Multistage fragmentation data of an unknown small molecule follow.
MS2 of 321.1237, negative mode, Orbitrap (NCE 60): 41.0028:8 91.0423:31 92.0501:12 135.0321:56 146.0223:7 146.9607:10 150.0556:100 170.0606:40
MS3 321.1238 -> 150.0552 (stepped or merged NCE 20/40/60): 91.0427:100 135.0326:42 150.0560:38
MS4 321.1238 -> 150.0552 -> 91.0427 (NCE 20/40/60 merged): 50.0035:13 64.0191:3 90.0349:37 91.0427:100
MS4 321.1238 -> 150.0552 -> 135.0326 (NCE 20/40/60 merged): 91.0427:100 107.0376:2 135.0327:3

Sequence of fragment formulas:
C19H17N2O3- -(C11H9NO)-> C8H8NO2- -(C2H3O2)-> C6H5N-
C19H17N2O3- -(C11H9NO)-> C8H8NO2- -(CH3)-> C7H5NO2-
Q: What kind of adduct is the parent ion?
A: [M-H]-
Q: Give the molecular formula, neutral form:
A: C19H18N2O3
Q: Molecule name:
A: METHYL 3-[3-(1H-INDOL-4-YL)PROPANAMIDO]BENZOATE
Q: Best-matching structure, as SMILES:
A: COC(=O)c1cccc(NC(=O)CCc2cccc3[nH]ccc23)c1
